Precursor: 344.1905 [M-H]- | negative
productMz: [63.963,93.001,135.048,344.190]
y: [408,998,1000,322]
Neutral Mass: 345.1974
Formula: C17H31NO4S
Fragments: 135.048 C5H11O2S-; 93.001 C2H5O2S-; 63.963 O2S-
Smiles: C1CCC2(CC1)C(NC(=O)C(C)S(=O)(=O)C(C)C)CC2OCC
Instrument: Bruker timsTOF Pro 2
Collision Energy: 20/40/60 eV combined
Ccs: 185.6
